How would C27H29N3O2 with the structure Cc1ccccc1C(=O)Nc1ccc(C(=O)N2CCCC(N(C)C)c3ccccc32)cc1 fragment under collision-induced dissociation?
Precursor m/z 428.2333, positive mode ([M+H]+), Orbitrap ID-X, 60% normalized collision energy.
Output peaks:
strong (>30%): 119.049 [C8H7O+]
medium (5-30%): 121.028
weak (<5%): 91.054 [C7H7+] 144.081 [C10H10N+] 238.087 [C15H12NO2+]
